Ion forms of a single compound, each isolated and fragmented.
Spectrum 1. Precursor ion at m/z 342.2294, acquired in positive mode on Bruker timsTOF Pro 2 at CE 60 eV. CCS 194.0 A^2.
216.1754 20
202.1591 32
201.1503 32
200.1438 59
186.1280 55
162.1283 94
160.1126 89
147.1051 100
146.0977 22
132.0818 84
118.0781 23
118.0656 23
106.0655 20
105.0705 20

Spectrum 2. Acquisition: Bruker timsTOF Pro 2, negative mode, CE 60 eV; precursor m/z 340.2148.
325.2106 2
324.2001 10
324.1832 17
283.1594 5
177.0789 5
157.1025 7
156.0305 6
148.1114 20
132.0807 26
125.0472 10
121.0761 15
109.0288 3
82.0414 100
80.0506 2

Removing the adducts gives 341.2221 from 342.2294 as [M+H]+; 341.2221 from 340.2148 as [M-H]-.
{"formula": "C19H27N5O", "fragments": "from the [M+H]+ precursor, 200.1438 C14H18N+; 162.1283 C11H16N+; 160.1126 C11H14N+; 147.1051 C10H13N+; 132.0818 C9H10N+", "smiles": "Cc1n[nH]nc1C(=O)NC1CCN(c2ccc(C(C)(C)C)cc2)CC1"}
